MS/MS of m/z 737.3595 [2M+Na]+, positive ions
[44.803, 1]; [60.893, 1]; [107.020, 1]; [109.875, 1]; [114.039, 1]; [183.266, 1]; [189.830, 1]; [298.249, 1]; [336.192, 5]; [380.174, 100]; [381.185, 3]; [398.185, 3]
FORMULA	C20H24FN3O2
FRAGMENTS	380.174 C20H24FN3NaO2+
INSTRUMENT	Bruker timsTOF Pro 2
COLLISION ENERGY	60 eV
CCS	285.7
